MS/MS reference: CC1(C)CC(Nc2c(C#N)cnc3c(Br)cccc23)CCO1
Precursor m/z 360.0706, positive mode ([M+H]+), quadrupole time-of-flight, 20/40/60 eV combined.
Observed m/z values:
83.0862:6,113.0964:6,142.0529:3,169.0640:22,246.9871:11,247.9823:100,273.9981:19,304.0086:23,360.0715:89
CCS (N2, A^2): 178.1
